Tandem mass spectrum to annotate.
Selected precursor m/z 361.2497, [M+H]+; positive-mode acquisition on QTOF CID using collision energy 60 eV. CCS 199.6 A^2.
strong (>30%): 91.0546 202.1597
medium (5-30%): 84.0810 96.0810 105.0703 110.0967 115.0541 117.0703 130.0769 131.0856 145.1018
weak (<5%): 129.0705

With [M+H]+ as the ion type, we get M = 361.2497 - 1.0073 = 360.2424.
Note: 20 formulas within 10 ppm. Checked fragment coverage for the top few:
C14H32N8OS +1.2 ppm, 53%
C21H32N2O3 +3.1 ppm, 98%
C19H34F2N2S +3.7 ppm, 53%
C19H29FN6 -3.7 ppm, 98%
No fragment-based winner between C21H32N2O3 and C19H29FN6; C21H32N2O3 is assigned (+3.1 ppm, RDBE 7).
Can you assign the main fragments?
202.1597 C14H20N+, loss of C7H13NO3
117.0703 C9H9+, loss of C12H24N2O3
110.0967 C7H12N+, loss of C14H21NO3
91.0546 C7H7+, loss of C14H26N2O3; benzyl/tropylium
84.0810 C5H10N+, loss of C16H23NO3; tetrahydropyridinium (piperidine type)
Substructures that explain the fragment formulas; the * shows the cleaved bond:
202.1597 *C(C)N1CCC(Cc2ccccc2)CC1
110.0967 *C1CCN(C(*)C)CC1
91.0546 *Cc1ccccc1
Final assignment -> (2S)-2-[2-(4-benzylpiperidin-1-yl)propanamido]-4-methylpentanoic acid, C21H32N2O3, CC(C)CC(NC(=O)C(C)N1CCC(Cc2ccccc2)CC1)C(=O)O
